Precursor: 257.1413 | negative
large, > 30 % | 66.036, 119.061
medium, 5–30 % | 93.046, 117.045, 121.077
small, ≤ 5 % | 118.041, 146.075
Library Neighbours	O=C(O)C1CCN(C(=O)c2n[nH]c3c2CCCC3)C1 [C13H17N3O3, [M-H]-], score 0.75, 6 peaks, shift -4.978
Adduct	[M-H]-
Neutral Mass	258.1481
Formula	C14H18N4O
Fragments	121.077 C7H9N2-; 119.061 C7H7N2-; 66.036 C4H4N-
Smiles	O=C(NCCn1cccc1)c1[nH]nc2c1CCCC2
Instrument	Bruker timsTOF Pro 2
Collision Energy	60 eV
Ccs	168.5
